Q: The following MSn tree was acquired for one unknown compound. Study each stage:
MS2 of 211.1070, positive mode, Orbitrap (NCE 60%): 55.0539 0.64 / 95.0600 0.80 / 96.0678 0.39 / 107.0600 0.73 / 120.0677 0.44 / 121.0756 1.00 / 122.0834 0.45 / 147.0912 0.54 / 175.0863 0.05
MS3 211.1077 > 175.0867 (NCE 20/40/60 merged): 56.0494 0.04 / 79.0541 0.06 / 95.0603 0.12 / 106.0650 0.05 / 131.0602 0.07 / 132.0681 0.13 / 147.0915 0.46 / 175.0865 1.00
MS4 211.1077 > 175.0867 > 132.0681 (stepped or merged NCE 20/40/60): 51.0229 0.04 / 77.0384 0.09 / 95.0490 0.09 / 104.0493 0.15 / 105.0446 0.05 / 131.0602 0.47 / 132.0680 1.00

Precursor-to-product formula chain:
C10H15N2O3+ -(H4O2)-> C10H11N2O+ -(C2H3O)-> C8H8N2+
What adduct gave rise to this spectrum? [M+H]+
Neutral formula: C10H14N2O3
SMILES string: Cn1ccnc1C1OCCCC1C(=O)O
